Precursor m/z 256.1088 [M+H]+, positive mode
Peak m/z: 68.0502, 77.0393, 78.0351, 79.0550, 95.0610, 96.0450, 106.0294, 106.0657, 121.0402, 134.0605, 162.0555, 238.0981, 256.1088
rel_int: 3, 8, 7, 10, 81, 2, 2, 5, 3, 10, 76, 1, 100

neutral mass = 255.1008
formula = C14H13N3O2
fragments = 162.0555 C9H8NO2+; 134.0605 C8H8NO+; 106.0657 C7H8N+; 95.0610 C5H7N2+; 78.0351 C5H4N+
smiles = c12[nH]c(=O)c(C(=O)Nc3cccnc3)cc1CCC2
instrument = Bruker timsTOF Pro 2
collision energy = stepped 20/40/60 eV
ccs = 160.9
